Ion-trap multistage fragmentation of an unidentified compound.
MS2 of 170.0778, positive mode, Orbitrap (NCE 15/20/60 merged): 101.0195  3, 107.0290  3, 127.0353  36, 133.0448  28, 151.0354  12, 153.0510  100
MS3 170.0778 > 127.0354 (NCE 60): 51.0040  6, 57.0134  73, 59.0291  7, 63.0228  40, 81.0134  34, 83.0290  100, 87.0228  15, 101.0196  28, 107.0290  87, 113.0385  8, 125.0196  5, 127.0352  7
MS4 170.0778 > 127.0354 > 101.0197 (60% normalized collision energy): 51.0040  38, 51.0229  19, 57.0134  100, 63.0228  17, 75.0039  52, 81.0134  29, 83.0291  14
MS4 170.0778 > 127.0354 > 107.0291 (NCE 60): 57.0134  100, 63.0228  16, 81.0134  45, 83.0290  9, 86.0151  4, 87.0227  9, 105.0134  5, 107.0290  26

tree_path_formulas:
C9H10F2N+ -(C2H5N)-> C7H5F2+ -(C2H2)-> C5H3F2+
C9H10F2N+ -(C2H5N)-> C7H5F2+ -(FH)-> C7H4F+
Adduct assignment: [M+H]+
Neutral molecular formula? C9H9F2N
SMILES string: c1(C2CC2N)ccc(F)c(F)c1
